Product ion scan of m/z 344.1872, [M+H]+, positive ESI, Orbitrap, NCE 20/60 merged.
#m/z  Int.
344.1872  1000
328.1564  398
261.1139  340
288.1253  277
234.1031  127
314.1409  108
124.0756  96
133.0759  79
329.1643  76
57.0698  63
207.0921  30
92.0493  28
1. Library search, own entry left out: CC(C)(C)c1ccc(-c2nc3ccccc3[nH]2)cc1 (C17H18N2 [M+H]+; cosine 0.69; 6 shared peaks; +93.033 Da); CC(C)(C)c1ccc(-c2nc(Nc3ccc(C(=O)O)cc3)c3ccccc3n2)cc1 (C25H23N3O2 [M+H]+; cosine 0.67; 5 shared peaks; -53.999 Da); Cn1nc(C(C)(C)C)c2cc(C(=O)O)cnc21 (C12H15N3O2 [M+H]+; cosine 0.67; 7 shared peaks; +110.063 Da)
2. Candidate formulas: C21H21N5 (+0.7 ppm), C10H26FN7O3S (-0.8 ppm), C13H31ClN3O3P (+2.2 ppm), C10H24ClF2N9 (-3.5 ppm); 19 CHNOPSFCl formulas within 5 ppm
3. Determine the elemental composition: C21H21N5
4. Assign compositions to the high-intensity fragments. 328.1564 C20H18N5+; 288.1253 C17H14N5+; 234.1031 C15H12N3+
5. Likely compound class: Organoheterocyclic compounds > Diazanaphthalenes > Benzodiazines
6. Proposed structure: Cc1cccc(-c2[nH]c(C(C)(C)C)nc2-c2ccc3nccnc3c2)n1
